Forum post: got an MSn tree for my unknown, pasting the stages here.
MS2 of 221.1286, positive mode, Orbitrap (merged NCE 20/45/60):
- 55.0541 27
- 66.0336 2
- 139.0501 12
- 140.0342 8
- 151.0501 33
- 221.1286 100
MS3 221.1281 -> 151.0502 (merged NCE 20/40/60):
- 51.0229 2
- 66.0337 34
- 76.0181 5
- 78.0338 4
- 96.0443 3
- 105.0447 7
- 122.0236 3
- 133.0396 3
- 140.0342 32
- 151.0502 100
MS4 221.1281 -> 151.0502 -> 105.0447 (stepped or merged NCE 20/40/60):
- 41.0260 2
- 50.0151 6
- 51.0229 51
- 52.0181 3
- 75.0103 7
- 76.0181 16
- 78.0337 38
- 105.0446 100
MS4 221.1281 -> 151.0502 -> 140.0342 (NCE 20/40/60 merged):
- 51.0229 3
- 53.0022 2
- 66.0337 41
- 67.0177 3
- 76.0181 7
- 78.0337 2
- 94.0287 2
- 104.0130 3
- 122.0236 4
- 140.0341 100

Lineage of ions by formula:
C12H17N2O2+ -(C5H10)-> C7H7N2O2+ -(CH2O2)-> C6H5N2+
- Fragmented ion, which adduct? [M+H]+
- What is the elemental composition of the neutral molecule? C12H16N2O2
- Connectivity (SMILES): CC1CCCCN1c1cc(C(=O)O)ccn1
